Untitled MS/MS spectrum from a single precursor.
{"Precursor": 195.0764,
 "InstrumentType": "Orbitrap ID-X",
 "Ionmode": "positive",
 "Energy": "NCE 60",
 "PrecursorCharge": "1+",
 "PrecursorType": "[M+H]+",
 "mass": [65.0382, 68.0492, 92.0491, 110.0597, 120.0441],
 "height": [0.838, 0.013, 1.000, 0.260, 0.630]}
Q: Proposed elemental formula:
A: C9H10N2O3
Q: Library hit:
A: 4-Aminohippuric acid
Q: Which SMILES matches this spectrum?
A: Nc1ccc(C(=O)NCC(=O)O)cc1
